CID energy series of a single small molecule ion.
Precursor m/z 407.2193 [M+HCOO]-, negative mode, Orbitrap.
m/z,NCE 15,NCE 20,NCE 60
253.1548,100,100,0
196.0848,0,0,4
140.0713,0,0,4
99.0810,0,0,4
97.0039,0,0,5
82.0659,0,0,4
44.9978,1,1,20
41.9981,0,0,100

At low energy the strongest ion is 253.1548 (C13H21N2O3-), but at high energy 41.9981 (CNO-) outgrows it.
Fragments: 253.1548 C13H21N2O3-, 44.9978 CHO2-, 41.9981 CNO-
Formula: C20H30N2O4
Smiles: CCCCC(C=O)NC(=O)C(CC(C)C)NC(=O)OCc1ccccc1
Name: calpeptin
